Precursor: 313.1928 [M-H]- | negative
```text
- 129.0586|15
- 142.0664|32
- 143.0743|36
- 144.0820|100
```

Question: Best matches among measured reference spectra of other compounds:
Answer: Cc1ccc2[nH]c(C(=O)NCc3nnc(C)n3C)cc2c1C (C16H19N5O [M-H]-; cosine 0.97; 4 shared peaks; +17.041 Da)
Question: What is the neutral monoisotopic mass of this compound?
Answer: 314.1994
Question: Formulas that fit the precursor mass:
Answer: C11H28ClFN6O (+1.1 ppm), C19H26N2O2 (+2.1 ppm), C9H27FN8OS (-3.8 ppm); 18 CHNOPSFCl formulas within 10 ppm
Question: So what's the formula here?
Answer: C19H26N2O2
Question: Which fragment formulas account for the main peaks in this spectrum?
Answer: 144.0820 C10H10N-, 143.0743 C10H9N-, 142.0664 C10H8N-, 129.0586 C9H7N-
Question: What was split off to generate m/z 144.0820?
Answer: C9H15NO2
Question: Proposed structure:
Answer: Cc1ccc2[nH]c(C(=O)NCCCC3CCCCO3)cc2c1C
Question: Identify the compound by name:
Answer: 4,5-dimethyl-N-[3-(oxan-2-yl)propyl]-1H-indole-2-carboxamide
Question: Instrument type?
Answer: Bruker timsTOF Pro 2
Question: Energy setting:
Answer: 60 eV
Question: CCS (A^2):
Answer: 181.7
